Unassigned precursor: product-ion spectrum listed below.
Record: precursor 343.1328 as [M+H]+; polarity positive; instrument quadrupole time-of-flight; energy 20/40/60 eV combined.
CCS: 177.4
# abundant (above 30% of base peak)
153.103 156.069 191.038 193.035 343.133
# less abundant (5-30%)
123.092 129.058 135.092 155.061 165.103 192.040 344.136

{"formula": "C18H19ClN4O", "smiles": "C1CC(CNc2ccnc3ccc(Cl)cc23)C(c2nccn2C)O1", "name": "6-chloro-N-{[(2R,3S)-2-(1-methyl-1H-imidazol-2-yl)oxolan-3-yl]methyl}quinolin-4-amine"}
